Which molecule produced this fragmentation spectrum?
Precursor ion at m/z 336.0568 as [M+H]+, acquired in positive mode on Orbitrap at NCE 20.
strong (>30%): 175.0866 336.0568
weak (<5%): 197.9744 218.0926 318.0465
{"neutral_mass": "335.0495", "precursor_ion": "C15H15ClN3O2S+", "formula": "C15H14ClN3O2S", "groups": "amide, furan, thiophene, imidazole, aryl chloride", "smiles": "Cn1cc(-c2ccco2)nc1CCNC(=O)c1ccc(Cl)s1"}
